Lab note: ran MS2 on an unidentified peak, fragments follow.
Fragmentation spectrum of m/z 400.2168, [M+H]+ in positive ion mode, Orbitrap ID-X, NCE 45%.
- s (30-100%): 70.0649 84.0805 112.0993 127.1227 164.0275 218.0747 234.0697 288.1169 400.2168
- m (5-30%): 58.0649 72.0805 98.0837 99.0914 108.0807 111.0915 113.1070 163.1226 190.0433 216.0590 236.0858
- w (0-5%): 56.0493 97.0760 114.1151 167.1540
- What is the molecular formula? C21H29N5OS
- Resolved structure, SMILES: CCN1CCN(CC#CCOC2CCN(c3nc4cnccc4s3)CC2)CC1
